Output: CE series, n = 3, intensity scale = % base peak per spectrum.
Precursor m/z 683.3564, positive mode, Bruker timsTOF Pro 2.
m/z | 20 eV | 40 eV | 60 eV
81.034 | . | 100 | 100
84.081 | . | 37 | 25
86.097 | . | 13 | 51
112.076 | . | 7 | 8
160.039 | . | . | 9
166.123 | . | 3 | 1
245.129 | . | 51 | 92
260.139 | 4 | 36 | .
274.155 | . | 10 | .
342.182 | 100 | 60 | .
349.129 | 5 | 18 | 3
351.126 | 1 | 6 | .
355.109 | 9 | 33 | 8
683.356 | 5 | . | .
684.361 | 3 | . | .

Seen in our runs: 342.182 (C19H24N3O3+) tops the low-energy scan, 81.034 (C5H5O+) tops the high-energy scan.
- Ionization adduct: [2M+H]+
- Annotate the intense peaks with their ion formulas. 342.182 C19H24N3O3+, 260.139 C14H18N3O2+, 245.129 C14H17N2O2+, 86.097 C5H12N+, 84.081 C5H10N+, 81.034 C5H5O+
- So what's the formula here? C19H23N3O3
- SMILES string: CC1CCN(C(=O)NCc2cccc(C(=O)NCc3ccco3)c2)C1
